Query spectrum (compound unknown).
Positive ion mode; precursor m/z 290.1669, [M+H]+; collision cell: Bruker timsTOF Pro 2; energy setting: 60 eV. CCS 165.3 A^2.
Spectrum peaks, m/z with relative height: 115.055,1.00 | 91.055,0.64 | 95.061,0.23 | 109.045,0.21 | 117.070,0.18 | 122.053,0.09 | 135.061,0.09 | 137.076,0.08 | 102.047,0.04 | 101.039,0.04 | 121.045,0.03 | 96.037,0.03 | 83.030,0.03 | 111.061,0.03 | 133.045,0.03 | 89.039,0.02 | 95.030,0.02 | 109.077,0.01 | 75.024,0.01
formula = C16H20FN3O
smiles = c1c(CCC(=O)NC(C)c2ccc(C)c(F)c2)cnn1C
